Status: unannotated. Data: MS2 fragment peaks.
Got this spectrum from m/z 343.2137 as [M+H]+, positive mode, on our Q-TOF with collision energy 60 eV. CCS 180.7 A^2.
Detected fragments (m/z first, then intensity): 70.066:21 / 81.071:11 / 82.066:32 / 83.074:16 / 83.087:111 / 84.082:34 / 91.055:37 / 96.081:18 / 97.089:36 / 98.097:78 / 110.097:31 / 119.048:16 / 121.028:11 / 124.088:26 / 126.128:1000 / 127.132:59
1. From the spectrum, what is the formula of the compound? C19H26N4O2
2. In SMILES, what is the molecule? CC1CCCCN1CCOc1ccccc1C(=O)Nc1cnn(C)c1
3. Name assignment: N-(1-methyl-1H-pyrazol-4-yl)-2-[2-(2-methylpiperidin-1-yl)ethoxy]benzamide
